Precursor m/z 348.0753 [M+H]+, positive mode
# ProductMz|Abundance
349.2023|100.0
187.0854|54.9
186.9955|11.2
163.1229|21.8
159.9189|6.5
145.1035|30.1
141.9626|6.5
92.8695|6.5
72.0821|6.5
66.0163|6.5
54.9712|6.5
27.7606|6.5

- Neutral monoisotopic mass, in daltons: 347.0673
- Give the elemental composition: C16H14ClN3O4
- What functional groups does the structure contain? amide; benzene ring; aryl chloride
- SMILES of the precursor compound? NC(=O)COc1cccc(C(=O)Nc2ccc(Cl)c(C(N)=O)c2)c1
- Instrument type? Bruker timsTOF Pro 2
- Energy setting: 20 eV
- Collision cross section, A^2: 195.9
